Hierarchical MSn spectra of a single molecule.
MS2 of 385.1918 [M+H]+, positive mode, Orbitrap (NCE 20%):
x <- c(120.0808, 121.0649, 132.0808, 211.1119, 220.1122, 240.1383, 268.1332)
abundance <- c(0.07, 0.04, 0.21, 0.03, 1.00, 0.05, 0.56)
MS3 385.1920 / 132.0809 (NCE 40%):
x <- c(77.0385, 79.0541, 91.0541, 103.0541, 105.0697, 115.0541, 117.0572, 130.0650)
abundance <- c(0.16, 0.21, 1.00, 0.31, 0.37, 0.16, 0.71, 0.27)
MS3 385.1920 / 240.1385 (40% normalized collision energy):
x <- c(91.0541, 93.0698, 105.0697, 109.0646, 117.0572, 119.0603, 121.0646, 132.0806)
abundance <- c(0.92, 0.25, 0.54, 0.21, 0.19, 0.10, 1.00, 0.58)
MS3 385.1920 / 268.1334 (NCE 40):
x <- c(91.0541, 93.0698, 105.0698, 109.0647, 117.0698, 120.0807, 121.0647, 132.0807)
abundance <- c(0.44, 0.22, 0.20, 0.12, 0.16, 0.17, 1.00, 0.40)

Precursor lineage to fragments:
C25H25N2O2+, minus C16H15NO2 gives C9H10N+
C25H25N2O2+, minus C9H7NO gives C16H18NO+
C25H25N2O2+, minus C8H7N gives C17H18NO2+
- Neutral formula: C25H24N2O2
- Which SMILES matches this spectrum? Cc1ccccc1OCC(=O)NCC(c1ccccc1)c1c[nH]c2ccccc12
